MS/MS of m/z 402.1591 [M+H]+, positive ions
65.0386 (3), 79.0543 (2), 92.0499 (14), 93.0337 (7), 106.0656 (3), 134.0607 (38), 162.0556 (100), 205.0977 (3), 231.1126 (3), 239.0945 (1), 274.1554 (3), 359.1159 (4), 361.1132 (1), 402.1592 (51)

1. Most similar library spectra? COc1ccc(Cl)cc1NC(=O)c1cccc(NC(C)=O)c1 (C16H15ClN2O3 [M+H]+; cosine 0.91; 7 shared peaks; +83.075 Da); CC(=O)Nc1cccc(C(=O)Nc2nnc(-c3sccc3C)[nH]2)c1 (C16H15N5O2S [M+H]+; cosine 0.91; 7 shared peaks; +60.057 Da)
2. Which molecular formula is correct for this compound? C21H24ClN3O3
3. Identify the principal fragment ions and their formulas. 162.0556 C9H8NO2+, 134.0607 C8H8NO+, 92.0499 C6H6N+
4. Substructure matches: amide; tertiary amine; benzene ring; piperazine; aryl chloride
5. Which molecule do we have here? N-(3-{4-[2-(4-chlorophenoxy)ethyl]piperazine-1-carbonyl}phenyl)acetamide
6. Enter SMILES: CC(=O)Nc1cccc(C(=O)N2CCN(CCOc3ccc(Cl)cc3)CC2)c1
7. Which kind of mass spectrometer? Bruker timsTOF Pro 2
8. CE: stepped 20/40/60 eV
9. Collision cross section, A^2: 203.2
